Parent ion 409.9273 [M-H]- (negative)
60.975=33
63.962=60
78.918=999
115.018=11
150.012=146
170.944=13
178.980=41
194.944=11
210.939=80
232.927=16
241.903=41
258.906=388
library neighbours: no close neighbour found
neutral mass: 410.9347
formula: C14H10BrN3O3S2
precursor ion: C14H9BrN3O3S2-
groups: amide, sulfone, benzene ring, aryl bromide
smiles: C(C(=O)Nc1cccc2nsnc12)S(=O)(=O)c1ccc(Br)cc1
name: N-(2,1,3-benzothiadiazol-4-yl)-2-[(4-bromophenyl)sulfonyl]acetamide
instrument: Orbitrap ID-X
collision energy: NCE 60
